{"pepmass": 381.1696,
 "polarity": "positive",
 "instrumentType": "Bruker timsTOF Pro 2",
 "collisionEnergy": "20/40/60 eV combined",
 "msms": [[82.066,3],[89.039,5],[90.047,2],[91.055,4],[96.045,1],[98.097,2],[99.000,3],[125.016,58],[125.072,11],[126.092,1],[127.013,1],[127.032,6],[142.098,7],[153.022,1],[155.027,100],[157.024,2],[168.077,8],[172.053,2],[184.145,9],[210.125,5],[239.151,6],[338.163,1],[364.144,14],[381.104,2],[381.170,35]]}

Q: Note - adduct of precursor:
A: [M+H]+
Q: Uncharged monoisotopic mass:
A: 380.1615
Q: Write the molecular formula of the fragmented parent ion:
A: C18H26ClN4O3+
Q: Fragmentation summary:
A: 364.144 C18H23ClN3O3+; 184.145 C9H18N3O+; 168.077 C7H10N3O2+; 155.027 C8H8ClO+; 142.098 C6H12N3O+; 127.032 C7H8Cl+; 125.072 C6H9N2O+; 125.016 C7H6Cl+
Q: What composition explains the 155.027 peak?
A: C8H8ClO+
Q: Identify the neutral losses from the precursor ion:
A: H3N (ammonia) to 364.144
Q: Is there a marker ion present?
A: 125.016 = chlorobenzyl; 91.055 = benzyl/tropylium
Q: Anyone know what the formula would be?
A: C18H25ClN4O3
Q: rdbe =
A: 8
Q: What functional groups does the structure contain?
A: methoxy, urea, benzene ring, piperidine, aryl chloride
Q: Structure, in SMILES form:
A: COc1ccc(Cl)cc1CNC(=O)N1CCC2C(C1)NC(=O)N2C(C)C
